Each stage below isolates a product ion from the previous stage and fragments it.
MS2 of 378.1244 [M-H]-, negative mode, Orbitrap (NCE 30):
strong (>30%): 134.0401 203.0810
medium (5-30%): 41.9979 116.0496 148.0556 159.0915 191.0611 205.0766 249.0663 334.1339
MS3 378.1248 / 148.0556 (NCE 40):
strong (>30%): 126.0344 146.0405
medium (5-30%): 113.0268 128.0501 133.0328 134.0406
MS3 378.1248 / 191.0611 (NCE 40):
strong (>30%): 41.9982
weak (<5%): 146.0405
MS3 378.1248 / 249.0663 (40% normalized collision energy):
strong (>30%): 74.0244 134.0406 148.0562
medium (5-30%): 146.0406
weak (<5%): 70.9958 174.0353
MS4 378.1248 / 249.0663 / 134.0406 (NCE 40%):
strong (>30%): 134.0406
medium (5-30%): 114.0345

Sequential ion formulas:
C21H17FN3O3-, minus C8H10FNO3 gives C13H7N2-
1. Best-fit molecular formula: C21H18FN3O3
2. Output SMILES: O=C(Cn1ccc2ccc(F)cc21)NC(Cc1c[nH]c2ccccc12)C(=O)O
